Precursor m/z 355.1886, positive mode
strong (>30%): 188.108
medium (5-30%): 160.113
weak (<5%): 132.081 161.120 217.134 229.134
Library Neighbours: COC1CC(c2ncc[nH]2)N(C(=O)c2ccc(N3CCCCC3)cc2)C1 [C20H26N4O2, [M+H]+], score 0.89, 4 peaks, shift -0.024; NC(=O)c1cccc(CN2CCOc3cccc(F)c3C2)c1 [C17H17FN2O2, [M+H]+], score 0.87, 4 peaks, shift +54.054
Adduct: [M+H]+
Formula: C18H22N6O2
Precursor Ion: C18H23N6O2+
Fragments: 188.108 C12H14NO+; 161.120 C11H15N+; 160.113 C11H14N+
Groups: amide, aniline nitrogen, benzene ring, piperidine
Smiles: NC(=O)c1cn(C2CN(C(=O)c3ccc(N4CCCCC4)cc3)C2)nn1
Name: 1-{1-[4-(piperidin-1-yl)benzoyl]azetidin-3-yl}-1H-1,2,3-triazole-4-carboxamide
Instrument: Bruker timsTOF Pro 2
Collision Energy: 40 eV
Ccs: 198.9
